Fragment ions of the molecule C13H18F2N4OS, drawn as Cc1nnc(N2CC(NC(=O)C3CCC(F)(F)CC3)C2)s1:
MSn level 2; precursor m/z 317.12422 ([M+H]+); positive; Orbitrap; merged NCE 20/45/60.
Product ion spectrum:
Big peaks [30-100%]: 317.12404. Mid-size peaks [5-30%]: 79.05387 99.06014 110.05974 113.01649 154.04309 171.06983 297.11819.
